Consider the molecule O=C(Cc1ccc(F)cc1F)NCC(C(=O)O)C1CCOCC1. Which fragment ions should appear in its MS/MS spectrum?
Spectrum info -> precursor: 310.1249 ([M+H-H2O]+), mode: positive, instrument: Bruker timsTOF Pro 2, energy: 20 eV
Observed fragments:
Big peaks [>30%]: 139.0756 [C8H11O2+], 95.0493 [C6H7O+]
Mid-size peaks [5-30%]: 172.0576 [C8H8F2NO+], 95.0857 [C7H11+], 93.0700 [C7H9+]
Small peaks [<5%]: 310.1233 [C16H18F2NO3+], 138.0903 [C8H12NO+], 282.1299 [C15H18F2NO2+], 67.0536 [C5H7+], 97.0658 [C6H9O+], 111.0792 [C7H11O+], 156.1015 [C8H14NO2+]
Ion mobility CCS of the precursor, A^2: 171.4
